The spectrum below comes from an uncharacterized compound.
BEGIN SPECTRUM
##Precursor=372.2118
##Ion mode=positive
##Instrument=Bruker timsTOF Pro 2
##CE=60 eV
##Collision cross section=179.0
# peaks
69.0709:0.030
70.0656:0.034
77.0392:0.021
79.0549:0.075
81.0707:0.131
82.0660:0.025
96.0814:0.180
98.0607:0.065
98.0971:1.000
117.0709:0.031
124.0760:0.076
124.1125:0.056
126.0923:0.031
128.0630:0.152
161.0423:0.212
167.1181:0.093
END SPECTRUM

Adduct [M+H]+ -> M = 372.2118 - 1.0073 = 371.2045 Da
49 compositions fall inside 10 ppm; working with C21H29N3OS (+3.7 ppm; RDBE 9).
My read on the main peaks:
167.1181 C9H15N2O+, loss of C12H15NS
161.0423 C10H9S+, loss of C11H21N3O
124.0760 C7H10NO+, loss of C14H20N2S
98.0971 C6H12N+, loss of C15H18N2OS
96.0814 C6H10N+, loss of C15H20N2OS
81.0707 C6H9+, loss of C15H21N3OS
79.0549 C6H7+, loss of C15H23N3OS
Taken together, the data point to C(Cc1csc2ccccc12)NC(=O)N1CCCC(N2CCCC2)CC1 (C21H29N3OS).
